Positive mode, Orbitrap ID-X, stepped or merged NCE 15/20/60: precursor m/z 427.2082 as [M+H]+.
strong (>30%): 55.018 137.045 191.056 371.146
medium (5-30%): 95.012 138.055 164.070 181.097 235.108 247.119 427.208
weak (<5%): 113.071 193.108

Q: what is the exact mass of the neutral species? 426.2016. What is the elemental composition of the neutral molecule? C21H26N6O4. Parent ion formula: C21H27N6O4+. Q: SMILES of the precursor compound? CC(C)(C)n1ncc2c(=O)n(CCC(=O)N3CCN(C(=O)c4ccco4)CC3)cnc21.
